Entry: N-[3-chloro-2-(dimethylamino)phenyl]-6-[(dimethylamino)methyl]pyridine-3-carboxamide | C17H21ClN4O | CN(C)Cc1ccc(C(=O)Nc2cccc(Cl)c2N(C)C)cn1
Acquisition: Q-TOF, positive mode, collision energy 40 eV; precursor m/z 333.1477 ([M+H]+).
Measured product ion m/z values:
167.0376,100 <C8H8ClN2+>
195.0325,52 <C9H8ClN2O+>
120.0450,43 <C7H6NO+>
92.0504,27 <C6H6N+>
169.0533,26 <C8H10ClN2+>
108.0453,22 <C6H6NO+>
106.0660,20 <C7H8N+>
125.0158,13 <C7H6Cl+>
165.1031,12 <C9H13N2O+>
154.0299,12
153.0223,11 <C7H6ClN2+>
270.0795,10 <C15H13ClN3+>
122.0608,9 <C7H8NO+>
333.1497,8 <C17H22ClN4O+>
269.0730,5
119.0374,4
243.0688,4
165.0220,4 <C8H6ClN2+>
95.0505,3
163.0870,3 <C9H11N2O+>
